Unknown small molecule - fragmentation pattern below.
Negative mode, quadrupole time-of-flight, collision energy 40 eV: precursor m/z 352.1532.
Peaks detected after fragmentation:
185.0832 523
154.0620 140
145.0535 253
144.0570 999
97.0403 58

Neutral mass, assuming [M-H]-: 352.1532 + 1.0073 = 353.1605 Da.
Accurate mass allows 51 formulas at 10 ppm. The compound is C17H19N7O2 (+1.3 ppm, 12 rings plus double bonds).
Peak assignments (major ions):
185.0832 C10H9N4-, loss of C7H9N3O2
154.0620 C6H8N3O2-, loss of C11H10N4
145.0535 C7H5N4-, loss of C10H13N3O2
144.0570 C8H6N3-, loss of C9H12N4O2
97.0403 C4H5N2O-, loss of C13H13N5O
These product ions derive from c1cc(NC2CCN(c3cc(=O)n(C)c(=O)n3C)C2)nc2nccnc12, molecular formula C17H19N7O2.
